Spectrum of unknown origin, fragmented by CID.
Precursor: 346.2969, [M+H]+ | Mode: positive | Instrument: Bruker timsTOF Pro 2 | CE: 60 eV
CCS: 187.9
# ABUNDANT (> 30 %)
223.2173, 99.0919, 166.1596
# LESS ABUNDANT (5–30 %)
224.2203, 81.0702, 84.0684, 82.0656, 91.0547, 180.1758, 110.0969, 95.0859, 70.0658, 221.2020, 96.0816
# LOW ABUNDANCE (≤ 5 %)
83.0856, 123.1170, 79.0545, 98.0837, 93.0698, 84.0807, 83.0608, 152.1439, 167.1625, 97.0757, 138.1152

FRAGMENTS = 223.2173 C14H27N2+; 166.1596 C11H20N+; 99.0919 C5H11N2+; 84.0684 C4H8N2+; 81.0702 C6H9+
FORMULA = C20H35N5
RDBE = 6
SMILES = CC(C)C1CCC(N2CCN(Cc3nnc4n3CCCC4)CC2)CC1
